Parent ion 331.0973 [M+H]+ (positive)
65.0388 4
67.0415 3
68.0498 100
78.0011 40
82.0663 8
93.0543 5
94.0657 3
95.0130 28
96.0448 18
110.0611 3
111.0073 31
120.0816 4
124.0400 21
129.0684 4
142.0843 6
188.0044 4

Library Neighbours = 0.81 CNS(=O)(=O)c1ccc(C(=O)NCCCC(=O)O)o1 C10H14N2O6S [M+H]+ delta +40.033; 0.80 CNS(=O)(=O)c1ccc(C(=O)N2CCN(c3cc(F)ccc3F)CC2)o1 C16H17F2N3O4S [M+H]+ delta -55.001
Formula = C13H18N2O6S
Smiles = CNS(=O)(=O)c1ccc(C(=O)N2CC(C)C(C(=O)OC)C2)o1
Instrument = Bruker timsTOF Pro 2
Collision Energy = 60 eV
Ccs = 177.6
